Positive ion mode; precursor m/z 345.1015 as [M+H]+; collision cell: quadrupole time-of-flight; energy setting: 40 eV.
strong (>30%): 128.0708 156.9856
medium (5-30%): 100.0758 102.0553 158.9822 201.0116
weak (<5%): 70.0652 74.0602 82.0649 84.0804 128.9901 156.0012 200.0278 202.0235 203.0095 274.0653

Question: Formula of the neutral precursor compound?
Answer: C15H18ClFN2O4
Question: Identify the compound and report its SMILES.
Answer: CN(CC(=O)O)CC1CN(C(=O)c2ccc(Cl)cc2F)CCO1
